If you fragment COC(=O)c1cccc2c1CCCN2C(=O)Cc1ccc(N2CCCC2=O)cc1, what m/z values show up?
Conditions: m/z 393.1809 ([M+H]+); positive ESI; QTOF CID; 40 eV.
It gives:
strong (>30%): 361.1555 [C22H21N2O3+] 333.1603 [C21H21N2O2+] 174.0923 [C11H12NO+] 172.0767 [C11H10NO+] 160.0768 [C10H10NO+]
medium (5-30%): 132.0818 [C9H10N+]
Ion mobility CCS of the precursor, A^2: 188.7
